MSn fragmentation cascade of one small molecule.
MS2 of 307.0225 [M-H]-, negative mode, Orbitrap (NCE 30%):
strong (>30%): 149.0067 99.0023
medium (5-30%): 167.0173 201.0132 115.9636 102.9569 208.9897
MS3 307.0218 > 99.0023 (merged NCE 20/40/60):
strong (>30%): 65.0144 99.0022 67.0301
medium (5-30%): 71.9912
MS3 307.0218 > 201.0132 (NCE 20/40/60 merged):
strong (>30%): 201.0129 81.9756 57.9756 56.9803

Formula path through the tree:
C13H11N2O3S2- -(C10H8O3S)-> C3H3N2S-
What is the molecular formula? C13H12N2O3S2
Structure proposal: COC(=O)c1ccccc1SCC(=O)Nc1nccs1
Annotated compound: methyl 2-{[2-oxo-2-(1,3-thiazol-2-ylamino)ethyl]sulfanyl}benzoate
